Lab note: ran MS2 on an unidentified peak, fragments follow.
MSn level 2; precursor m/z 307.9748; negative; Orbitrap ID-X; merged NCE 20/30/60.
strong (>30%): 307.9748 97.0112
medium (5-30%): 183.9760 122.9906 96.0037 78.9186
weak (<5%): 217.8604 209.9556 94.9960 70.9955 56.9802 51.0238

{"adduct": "[M-H]-", "precursor_ion": "C13H11BrNOS-", "formula": "C13H12BrNOS", "smiles": "Cc1cc(NC(=O)Cc2cccs2)ccc1Br"}
